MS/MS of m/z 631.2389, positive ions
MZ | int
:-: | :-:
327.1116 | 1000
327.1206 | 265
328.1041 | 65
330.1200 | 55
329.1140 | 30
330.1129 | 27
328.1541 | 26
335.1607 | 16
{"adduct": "[2M+Na]+", "formula": "C16H20N2O2S", "rdbe": "8", "instrument": "Bruker timsTOF Pro 2", "collision_energy": "20/40/60 eV combined"}
